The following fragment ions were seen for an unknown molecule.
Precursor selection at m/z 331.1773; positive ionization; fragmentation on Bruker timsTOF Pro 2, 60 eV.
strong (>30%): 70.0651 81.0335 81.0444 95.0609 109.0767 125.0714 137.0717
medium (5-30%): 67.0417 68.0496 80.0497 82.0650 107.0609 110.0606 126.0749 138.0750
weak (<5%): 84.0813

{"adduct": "[M+H]+", "neutral_mass": "330.1692", "precursor_ion": "C17H23N4O3+", "fragments": "137.0717 C7H9N2O+, 125.0714 C6H9N2O+, 109.0767 C6H9N2+, 81.0335 C5H5O+, 70.0651 C4H8N+", "formula": "C17H22N4O3", "smiles": "C1COCc2ncc(CN3CCCC3C(=O)NCc3ccco3)n21"}
